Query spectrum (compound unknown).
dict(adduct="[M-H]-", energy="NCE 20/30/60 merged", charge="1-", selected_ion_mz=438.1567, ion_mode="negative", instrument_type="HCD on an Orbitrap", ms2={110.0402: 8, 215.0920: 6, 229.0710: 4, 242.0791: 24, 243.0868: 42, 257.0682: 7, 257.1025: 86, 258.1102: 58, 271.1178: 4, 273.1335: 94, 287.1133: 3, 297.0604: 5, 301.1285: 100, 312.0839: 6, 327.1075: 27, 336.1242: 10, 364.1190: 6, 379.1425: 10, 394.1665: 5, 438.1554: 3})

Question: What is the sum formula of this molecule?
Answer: C22H22FN5O4
Question: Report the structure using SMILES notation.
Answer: C(CC)c1nc2c3cc(OC)c(OC)cc3n(CC(=O)Nc3ccc(F)cc3)c(=O)n2n1
